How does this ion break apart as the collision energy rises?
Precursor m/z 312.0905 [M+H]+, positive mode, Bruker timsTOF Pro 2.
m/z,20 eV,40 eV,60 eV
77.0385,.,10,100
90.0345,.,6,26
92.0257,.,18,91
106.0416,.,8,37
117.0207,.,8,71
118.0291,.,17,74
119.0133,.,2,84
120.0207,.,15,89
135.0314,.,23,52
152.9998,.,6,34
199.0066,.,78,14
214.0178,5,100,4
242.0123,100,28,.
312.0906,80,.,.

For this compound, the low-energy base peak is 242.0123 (C9H8NO5S+) and the high-energy base peak is 77.0385 (C6H5+).
{"fragments": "242.0123 C9H8NO5S+, 214.0178 C8H8NO4S+, 199.0066 C8H7O4S+, 152.9998 C7H5O2S+, 135.0314 C7H5NO2+, 120.0207 C7H4O2+, 119.0133 C7H3O2+, 118.0291 C7H4NO+", "formula": "C14H17NO5S", "smiles": "N(C(=O)C1(CC)CC1)c1cc(C(=O)O)cc(S(C)(=O)=O)c1"}
